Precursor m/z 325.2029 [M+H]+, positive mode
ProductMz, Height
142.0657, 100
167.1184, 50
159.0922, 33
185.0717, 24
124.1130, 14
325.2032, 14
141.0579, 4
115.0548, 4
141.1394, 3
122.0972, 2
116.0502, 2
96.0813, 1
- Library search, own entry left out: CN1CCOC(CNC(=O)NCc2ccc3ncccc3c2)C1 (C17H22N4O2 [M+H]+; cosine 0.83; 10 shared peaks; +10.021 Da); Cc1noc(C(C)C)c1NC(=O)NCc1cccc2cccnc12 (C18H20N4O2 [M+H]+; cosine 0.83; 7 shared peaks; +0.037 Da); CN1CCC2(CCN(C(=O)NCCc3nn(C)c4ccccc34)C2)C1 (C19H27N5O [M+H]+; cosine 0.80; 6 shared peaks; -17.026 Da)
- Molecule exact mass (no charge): 324.1950
- Which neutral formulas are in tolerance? C19H24N4O (+1.9 ppm), C17H29N2O2P (-3.2 ppm), C16H34ClO2P (-8.9 ppm); 24 CHNOPSFCl formulas within 10 ppm
- Determine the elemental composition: C19H24N4O
- Assign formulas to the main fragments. 185.0717 C11H9N2O+; 167.1184 C9H15N2O+; 159.0922 C10H11N2+; 142.0657 C10H8N+; 124.1130 C8H14N+
- Number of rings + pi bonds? 10
- Translate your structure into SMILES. O=C(NCc1cccc2cccnc12)NC1CCN(C2CC2)CC1
- Instrument: Bruker timsTOF Pro 2
- Collision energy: stepped 20/40/60 eV
- CCS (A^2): 178.0
